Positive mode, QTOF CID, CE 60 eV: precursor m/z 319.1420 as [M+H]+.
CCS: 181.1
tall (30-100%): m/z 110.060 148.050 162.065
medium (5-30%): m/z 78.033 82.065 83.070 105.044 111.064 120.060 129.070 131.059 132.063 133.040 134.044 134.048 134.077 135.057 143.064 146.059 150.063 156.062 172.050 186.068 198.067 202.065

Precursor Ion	C15H19N4O4+
Fragments	198.067 C11H8N3O+; 162.065 C8H8N3O+; 148.050 C7H6N3O+; 134.048 C7H6N2O+; 110.060 C6H8NO+
Formula	C15H18N4O4
Rdbe	9
Smiles	COCCN1CC(C(=O)Nc2ccc3[nH]c(=O)[nH]c3c2)CC1=O
